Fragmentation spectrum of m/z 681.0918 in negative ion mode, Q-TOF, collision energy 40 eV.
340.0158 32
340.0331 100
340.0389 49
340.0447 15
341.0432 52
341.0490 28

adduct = [2M-H]-
formula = C13H12FN3O5S
rdbe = 9
